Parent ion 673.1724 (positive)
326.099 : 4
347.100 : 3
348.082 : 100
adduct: [2M+Na]+
formula: C14H19N3O2S2
instrument: Bruker timsTOF Pro 2
collision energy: 20 eV
ccs: 242.2
